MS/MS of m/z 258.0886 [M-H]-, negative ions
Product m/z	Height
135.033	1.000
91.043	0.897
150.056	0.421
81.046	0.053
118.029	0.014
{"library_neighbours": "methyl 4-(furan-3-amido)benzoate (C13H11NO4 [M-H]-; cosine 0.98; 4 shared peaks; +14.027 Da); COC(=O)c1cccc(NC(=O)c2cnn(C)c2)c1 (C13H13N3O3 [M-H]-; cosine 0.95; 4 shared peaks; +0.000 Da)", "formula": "C13H13N3O3", "smiles": "c1nn(C)cc1C(=O)Nc1ccc(C(=O)OC)cc1", "name": "methyl 4-(1-methyl-1H-pyrazole-4-amido)benzoate", "instrument": "Bruker timsTOF Pro 2", "collision_energy": "40 eV", "ccs": "163.3"}
